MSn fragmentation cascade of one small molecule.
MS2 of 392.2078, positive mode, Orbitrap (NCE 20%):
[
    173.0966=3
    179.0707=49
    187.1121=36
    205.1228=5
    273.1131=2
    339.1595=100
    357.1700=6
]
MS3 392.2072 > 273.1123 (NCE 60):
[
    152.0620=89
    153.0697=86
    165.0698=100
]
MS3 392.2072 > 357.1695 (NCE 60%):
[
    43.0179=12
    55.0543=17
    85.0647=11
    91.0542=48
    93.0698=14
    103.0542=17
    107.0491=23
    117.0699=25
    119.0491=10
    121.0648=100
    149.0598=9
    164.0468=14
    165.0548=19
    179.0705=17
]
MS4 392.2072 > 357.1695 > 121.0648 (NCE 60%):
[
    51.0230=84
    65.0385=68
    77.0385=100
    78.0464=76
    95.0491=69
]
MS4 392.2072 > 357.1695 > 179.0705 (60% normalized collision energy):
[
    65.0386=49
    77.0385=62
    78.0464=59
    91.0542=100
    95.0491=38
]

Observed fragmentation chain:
C21H30NO6+ -(C5H13NO2)-> C16H17O4+
C21H30NO6+ -(H5NO)-> C21H25O5+ -(C13H16O4)-> C8H9O+
C21H30NO6+ -(H5NO)-> C21H25O5+ -(C11H14O2)-> C10H11O3+
adduct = [M+NH4]+
formula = C21H26O6
class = Phenylpropanoids and polyketides / Stilbenes
smiles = O1COc2cc(CCc3ccc(OCC(O)C(C)(C)O)cc3)cc(OC)c21
